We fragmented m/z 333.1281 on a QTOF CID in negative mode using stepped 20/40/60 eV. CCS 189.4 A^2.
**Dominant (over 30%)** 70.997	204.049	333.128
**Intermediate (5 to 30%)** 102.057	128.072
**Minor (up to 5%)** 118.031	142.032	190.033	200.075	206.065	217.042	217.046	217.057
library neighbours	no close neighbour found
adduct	[M-H]-
formula	C17H22N2O3S
fragments	206.065 C11H12NOS-, 204.049 C11H10NOS-, 128.072 C6H10NO2-, 102.057 C4H8NO2-
rdbe	8
smiles	c1cc(OC)ccc1-c1nc(C)c(C(C)NC(=O)C(C)(C)O)s1
